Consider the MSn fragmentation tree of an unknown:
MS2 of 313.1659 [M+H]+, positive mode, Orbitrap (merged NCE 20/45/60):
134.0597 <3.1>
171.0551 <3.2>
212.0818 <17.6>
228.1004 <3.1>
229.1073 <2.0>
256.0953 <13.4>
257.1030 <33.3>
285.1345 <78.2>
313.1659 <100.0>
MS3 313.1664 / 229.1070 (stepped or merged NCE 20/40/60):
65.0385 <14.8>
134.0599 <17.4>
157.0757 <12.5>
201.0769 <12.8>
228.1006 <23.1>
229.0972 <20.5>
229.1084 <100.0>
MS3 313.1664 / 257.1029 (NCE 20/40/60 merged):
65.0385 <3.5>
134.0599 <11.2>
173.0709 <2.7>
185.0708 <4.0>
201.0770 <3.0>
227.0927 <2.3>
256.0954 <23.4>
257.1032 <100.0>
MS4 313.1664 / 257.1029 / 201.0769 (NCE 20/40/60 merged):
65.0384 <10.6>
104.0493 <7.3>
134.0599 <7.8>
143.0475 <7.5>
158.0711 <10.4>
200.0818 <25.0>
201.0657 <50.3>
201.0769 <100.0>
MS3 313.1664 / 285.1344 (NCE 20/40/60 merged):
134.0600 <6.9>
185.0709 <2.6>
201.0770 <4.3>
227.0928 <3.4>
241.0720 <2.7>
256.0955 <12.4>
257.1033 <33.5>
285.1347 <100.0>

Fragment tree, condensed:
C17H21N4O2+, minus C5H8O gives C12H13N4O+
C17H21N4O2+, minus C4H8 gives C13H13N4O2+
C17H21N4O2+, minus C2H4 gives C15H17N4O2+
Q: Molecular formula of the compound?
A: C17H20N4O2
Q: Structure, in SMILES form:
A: CCOc1ccc(-n2nc3c(OCC)nnc(C)c3c2C)cc1
